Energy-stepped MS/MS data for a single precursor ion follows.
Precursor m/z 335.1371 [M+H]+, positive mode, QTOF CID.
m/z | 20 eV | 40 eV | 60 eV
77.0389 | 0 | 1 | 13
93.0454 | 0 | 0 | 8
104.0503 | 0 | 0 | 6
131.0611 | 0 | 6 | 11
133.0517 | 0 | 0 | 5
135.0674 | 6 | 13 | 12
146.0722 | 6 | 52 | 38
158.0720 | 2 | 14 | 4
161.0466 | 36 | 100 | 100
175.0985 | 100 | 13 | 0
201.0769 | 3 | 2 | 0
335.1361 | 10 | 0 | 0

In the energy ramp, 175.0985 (C9H11N4+) starts as the base peak and 161.0466 (C7H5N4O+) ends as it.
Assign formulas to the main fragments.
175.0985 C9H11N4+; 161.0466 C7H5N4O+; 158.0720 C9H8N3+; 146.0722 C8H8N3+; 135.0674 C6H7N4+; 77.0389 C6H5+
Chemical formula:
C16H14N8O
Which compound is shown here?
3-[(4-phenyl-4H-1,2,4-triazol-3-yl)methyl]-1-{[1,2,4]triazolo[1,5-a]pyridin-2-yl}urea
SMILES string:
n12ccccc1nc(NC(=O)NCc1nncn1-c1ccccc1)n2
